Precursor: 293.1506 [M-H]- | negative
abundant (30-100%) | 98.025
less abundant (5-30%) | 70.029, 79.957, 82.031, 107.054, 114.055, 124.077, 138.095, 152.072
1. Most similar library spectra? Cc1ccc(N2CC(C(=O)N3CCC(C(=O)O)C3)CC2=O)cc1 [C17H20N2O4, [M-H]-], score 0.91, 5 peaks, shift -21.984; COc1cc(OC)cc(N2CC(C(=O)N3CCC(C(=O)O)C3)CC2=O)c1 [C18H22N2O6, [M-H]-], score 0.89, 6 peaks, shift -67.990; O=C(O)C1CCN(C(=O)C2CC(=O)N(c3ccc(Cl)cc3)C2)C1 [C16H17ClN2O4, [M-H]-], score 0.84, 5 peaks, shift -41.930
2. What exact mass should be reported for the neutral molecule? 294.1580
3. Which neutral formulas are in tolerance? C15H22N2O4 (-0.3 ppm), C8H22N8O2S (-2.6 ppm), C10H23ClN6O2 (+2.6 ppm), C18H21F3 (-5.6 ppm); 22 CHNOPSFCl formulas within 10 ppm
4. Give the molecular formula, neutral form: C15H22N2O4
5. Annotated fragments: 152.072 C8H10NO2-; 124.077 C7H10NO-; 98.025 C4H4NO2-; 82.031 C4H4NO-; 70.029 C3H4NO-
6. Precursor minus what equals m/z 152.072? C7H11NO2
7. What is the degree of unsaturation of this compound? 6
8. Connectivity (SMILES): C1(C(=O)N2CCC(C(=O)O)C2)CC(=O)N(C2CCCC2)C1
9. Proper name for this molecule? 1-(1-cyclopentyl-5-oxopyrrolidine-3-carbonyl)pyrrolidine-3-carboxylic acid
10. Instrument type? Bruker timsTOF Pro 2
11. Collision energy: 60 eV
12. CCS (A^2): 181.4
